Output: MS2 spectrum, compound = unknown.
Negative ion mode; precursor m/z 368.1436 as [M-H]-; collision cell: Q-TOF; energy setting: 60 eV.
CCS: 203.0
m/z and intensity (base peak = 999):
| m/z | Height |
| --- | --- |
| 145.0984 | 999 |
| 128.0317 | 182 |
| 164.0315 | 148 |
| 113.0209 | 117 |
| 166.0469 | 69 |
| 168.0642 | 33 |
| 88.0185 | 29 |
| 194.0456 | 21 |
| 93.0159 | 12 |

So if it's [M-H]-, the molecule itself is 368.1436 + 1.0073 = 369.1509 Da.
Within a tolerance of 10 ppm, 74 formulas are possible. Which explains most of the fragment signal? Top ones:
C12H19N9O5 -0.1 ppm, 99%
C11H25FN7O2PS -0.9 ppm, 100%
C17H21F2N3O4 +2.3 ppm, 100%
C13H20FN9OS +3.6 ppm, 100%
C17H24FN3O3S -3.7 ppm, 100%
The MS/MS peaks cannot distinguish C17H21F2N3O4 from C13H20FN9OS. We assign C17H21F2N3O4 (+2.3 ppm error, RDBE 8).
The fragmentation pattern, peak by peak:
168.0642 C9H8F2N-, loss of C8H12N2O4
166.0469 C9H6F2N-, loss of C8H14N2O4
164.0315 C9H4F2N-, loss of C8H16N2O4
145.0984 C6H13N2O2-, loss of C11H7F2NO2
128.0317 C6H4F2N-, loss of C11H16N2O4
113.0209 C6H3F2-, loss of C11H17N3O4
Structural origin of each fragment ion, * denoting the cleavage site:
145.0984 *N(CCN(C)C)CC(=O)O
128.0317 *N(*)c1ccc(F)c(F)c1
113.0209 *c1ccc(F)c(F)c1
Spectrum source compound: CN(C)CCN(CC(=O)O)C(=O)C1CCN(c2ccc(F)c(F)c2)C1=O, C17H21F2N3O4.
